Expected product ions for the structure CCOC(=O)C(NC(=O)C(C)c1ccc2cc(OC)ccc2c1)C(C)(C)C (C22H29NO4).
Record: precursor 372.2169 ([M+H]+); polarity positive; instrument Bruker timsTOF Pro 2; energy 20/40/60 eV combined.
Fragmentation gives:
Dominant:
185.097 298.181
Intermediate:
86.098 153.071 154.078 155.086 160.134 169.066 170.073 326.176
Minor:
142.079 372.218
Ion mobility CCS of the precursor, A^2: 193.1
